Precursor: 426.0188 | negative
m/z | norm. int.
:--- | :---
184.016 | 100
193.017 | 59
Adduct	[M+Cl]-
Neutral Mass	391.0490
Candidate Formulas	C13H11F6NO6 (+0.9 ppm), C18H15Cl2N3O3 (+0.9 ppm), C10H19Cl2N5O5S (+2.6 ppm), C16H11ClF5N3O (-4.3 ppm); 94 CHNOPSFCl formulas within 5 ppm
Formula	C18H15Cl2N3O3
Fragments	193.017 C9H6ClN2O-, 184.016 C8H7ClNO2-
Smiles	C(=O)(NCCc1nc(-c2cccc(Cl)c2)no1)c1ccc(Cl)c(OC)c1
Instrument	Orbitrap ID-X
Collision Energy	NCE 20
